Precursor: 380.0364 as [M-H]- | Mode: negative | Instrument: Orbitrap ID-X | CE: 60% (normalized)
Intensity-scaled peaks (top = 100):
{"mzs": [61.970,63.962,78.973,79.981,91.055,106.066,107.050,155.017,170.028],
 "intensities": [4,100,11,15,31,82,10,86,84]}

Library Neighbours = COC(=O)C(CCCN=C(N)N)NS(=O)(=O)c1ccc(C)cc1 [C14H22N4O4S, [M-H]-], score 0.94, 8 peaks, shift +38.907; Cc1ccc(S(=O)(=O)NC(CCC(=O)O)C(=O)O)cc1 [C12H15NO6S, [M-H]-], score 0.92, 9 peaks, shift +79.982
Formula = C17H16ClNO5S
Smiles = Cc1ccc(S(=O)(=O)NCC(=O)OCC(=O)c2ccccc2Cl)cc1
